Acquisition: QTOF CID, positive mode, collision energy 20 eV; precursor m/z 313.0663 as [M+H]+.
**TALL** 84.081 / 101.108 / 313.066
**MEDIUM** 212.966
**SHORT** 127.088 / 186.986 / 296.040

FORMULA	C12H17BrN4O
SMILES	Cc1ncc(Br)cc1NC(=O)NC1CCCNC1
